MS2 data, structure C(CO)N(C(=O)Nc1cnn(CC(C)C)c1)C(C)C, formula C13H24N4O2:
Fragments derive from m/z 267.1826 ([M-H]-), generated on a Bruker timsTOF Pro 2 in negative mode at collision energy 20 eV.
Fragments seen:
w (below 5%): 107.012,137.074,164.119,237.173,249.173 | m (5-30%): 108.022 | s (above 30% of base peak): 84.082,138.104,164.083,267.183
